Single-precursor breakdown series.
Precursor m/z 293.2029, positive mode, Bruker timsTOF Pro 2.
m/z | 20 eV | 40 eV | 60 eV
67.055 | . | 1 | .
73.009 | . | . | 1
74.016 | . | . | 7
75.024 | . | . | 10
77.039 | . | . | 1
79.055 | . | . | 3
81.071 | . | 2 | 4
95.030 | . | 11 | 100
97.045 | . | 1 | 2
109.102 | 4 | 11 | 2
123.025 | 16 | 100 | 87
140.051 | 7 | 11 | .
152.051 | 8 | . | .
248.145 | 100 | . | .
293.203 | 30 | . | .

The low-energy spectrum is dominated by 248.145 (C15H19FNO+), the high-energy spectrum by 95.030 (C6H4F+).
{"adduct": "[M+H]+", "fragments": "248.145 C15H19FNO+; 140.051 C7H7FNO+; 123.025 C7H4FO+; 109.102 C8H13+; 95.030 C6H4F+", "formula": "C17H25FN2O", "smiles": "CN(C)C1(CNC(=O)c2ccc(F)cc2)CCCCCC1"}
